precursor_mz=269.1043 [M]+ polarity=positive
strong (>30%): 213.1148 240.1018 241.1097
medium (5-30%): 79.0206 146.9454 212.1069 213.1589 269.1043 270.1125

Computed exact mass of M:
269.1052
Formula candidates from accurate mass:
C16H15NO3 (-1.3 ppm), C7H17FN5O3P (-1.7 ppm), C8H17ClFN5O2 (-2.3 ppm), C10H16N5O2P (+2.6 ppm); 14 CHNOPSFCl formulas within 5 ppm
Top-ranked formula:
C16H15NO3
Precursor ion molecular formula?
C16H15NO3+
What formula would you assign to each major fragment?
241.1097 C15H15NO2+; 240.1018 C15H14NO2+; 213.1148 C14H15NO+
Name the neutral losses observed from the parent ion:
CO (carbon monoxide) to 241.1097
What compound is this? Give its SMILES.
O=Cc1cc2cc3c4c(c2oc1=O)CCCN4CCC3
Instrument:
Orbitrap ID-X
Collision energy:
merged NCE 20/30/60
